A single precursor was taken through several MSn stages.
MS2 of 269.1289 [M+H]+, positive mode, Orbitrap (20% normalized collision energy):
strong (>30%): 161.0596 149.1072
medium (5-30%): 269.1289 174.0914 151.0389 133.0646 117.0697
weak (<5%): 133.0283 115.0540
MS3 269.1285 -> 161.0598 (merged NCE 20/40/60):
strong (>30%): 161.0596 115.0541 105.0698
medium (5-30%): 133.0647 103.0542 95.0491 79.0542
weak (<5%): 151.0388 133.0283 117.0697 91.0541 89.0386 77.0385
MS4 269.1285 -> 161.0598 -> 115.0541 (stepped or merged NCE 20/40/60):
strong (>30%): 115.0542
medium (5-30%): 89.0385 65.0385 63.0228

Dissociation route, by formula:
C16H17N2O2+ -(C6H8N2)-> C10H9O2+ -(CH2O2)-> C9H7+
{"formula": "C16H16N2O2", "smiles": "CN(C(=O)c1ccccc1OC1CC1)c1ccccn1"}
